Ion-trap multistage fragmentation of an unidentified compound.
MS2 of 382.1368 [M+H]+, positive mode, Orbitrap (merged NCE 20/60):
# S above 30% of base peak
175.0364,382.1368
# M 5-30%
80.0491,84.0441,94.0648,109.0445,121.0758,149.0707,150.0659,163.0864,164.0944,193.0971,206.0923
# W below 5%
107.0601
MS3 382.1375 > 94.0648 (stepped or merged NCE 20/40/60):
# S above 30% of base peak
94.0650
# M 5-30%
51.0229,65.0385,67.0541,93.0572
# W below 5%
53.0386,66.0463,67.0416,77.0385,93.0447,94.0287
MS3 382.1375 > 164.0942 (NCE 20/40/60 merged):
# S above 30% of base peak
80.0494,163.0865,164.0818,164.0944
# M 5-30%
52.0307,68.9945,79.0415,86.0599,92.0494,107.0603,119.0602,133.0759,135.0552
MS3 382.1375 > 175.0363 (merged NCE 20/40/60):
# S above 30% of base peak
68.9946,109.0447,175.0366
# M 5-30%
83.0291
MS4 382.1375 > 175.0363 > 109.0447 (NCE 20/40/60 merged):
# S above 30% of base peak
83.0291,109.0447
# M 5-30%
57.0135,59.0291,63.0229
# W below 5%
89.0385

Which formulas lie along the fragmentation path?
C18H19F3N3O3+ -(C12H11F3N2O3)-> C6H8N+
C18H19F3N3O3+ -(C9H7F3NO2)-> C9H12N2O+
C18H19F3N3O3+ -(C10H13N3O2)-> C8H6F3O+
formula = C18H18F3N3O3
smiles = FC(F)(F)Oc1ccc(CNC(=O)c2cncc(N3CCOCC3)c2)cc1
